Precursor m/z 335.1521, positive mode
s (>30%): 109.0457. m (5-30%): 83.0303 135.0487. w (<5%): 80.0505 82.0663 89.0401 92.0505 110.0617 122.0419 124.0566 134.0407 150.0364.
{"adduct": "[M+H]+", "neutral_mass": "334.1441", "formula": "C16H19FN4O3", "precursor_ion": "C16H20FN4O3+", "fragments": "109.0457 C7H6F+", "diagnostic_ions": "109.0457 = fluorobenzyl", "smiles": "Fc1ccc(Cc2noc(N3CC(O)C(CC(=O)NC)C3)n2)cc1", "instrument": "Bruker timsTOF Pro 2", "collision_energy": "60 eV", "ccs": "172.8"}
